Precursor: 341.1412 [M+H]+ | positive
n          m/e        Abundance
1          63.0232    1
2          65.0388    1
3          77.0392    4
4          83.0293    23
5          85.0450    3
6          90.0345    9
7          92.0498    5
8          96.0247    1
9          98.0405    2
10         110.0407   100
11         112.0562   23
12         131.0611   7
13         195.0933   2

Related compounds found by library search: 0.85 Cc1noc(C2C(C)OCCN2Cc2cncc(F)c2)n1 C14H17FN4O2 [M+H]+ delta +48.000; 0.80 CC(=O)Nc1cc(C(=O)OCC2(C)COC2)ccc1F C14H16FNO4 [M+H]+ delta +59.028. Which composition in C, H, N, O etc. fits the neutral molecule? C18H17FN4O2. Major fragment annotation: 112.0562 C6H7FN+, 110.0407 C6H5FN+, 92.0498 C6H6N+. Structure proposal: Fc1cncc(CN2CCOCC2c2nc(-c3ccccc3)no2)c1. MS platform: Bruker timsTOF Pro 2. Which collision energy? 60 eV. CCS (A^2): 172.9.
